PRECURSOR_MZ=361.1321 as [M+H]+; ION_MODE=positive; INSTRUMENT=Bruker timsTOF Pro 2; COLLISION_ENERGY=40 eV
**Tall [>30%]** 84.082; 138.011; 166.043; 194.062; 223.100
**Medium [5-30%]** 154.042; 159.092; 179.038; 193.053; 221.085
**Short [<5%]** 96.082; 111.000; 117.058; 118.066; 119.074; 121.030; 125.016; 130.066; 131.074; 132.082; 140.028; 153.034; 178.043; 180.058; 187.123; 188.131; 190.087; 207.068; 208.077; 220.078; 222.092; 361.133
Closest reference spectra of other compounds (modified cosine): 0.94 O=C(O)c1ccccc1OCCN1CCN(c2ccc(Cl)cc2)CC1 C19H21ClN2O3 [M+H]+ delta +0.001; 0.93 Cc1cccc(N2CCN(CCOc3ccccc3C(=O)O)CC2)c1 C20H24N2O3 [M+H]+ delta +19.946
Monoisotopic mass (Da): 360.1241
Formulas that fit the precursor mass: C19H21ClN2O3 (+2.1 ppm), C11H19F3N4O6 (-2.3 ppm), C12H18ClFN8O2 (+6.4 ppm), C15H25N2O4PS (-6.8 ppm), C20H24O2S2 (+8.5 ppm); 100 CHNOPSFCl formulas within 10 ppm
Molecular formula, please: C19H21ClN2O3
Top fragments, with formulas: 166.043 C9H9ClN+, 138.011 C7H5ClN+, 84.082 C5H10N+
Predicted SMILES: C1CN(CCOc2ccccc2C(=O)O)CCN1c1ccccc1Cl
Name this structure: 2-{2-[4-(2-chlorophenyl)piperazin-1-yl]ethoxy}benzoic acid
